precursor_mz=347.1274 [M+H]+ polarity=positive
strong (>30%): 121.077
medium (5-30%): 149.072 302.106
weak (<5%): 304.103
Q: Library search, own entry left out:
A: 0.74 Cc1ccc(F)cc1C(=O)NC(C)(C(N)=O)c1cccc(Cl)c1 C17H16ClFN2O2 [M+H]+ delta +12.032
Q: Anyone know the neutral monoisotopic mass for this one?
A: 346.1197
Q: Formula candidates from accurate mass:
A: C14H19F5O4 (-0.7 ppm), C17H19ClN4O2 (+1.4 ppm), C12H24FO8P (+2.4 ppm), C15H23FN2O2S2 (+4.7 ppm); 88 CHNOPSFCl formulas within 10 ppm
Q: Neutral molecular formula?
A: C17H19ClN4O2
Q: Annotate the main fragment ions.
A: 302.106 C16H17ClN3O+; 149.072 C8H9N2O+; 121.077 C7H9N2+
Q: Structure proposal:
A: CN(C)c1ccnc(C(=O)NC(C)(C(N)=O)c2cccc(Cl)c2)c1
Q: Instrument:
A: Bruker timsTOF Pro 2
Q: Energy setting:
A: 40 eV
Q: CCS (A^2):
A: 185.7
